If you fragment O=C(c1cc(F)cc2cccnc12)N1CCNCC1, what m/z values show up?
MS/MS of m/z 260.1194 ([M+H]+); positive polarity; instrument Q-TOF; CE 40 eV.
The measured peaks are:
126.034 (6) [C9H4N+]  146.041 (66) [C9H5FN+]  174.036 (100) [C10H5FNO+]
Ion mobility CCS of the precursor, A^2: 154.9
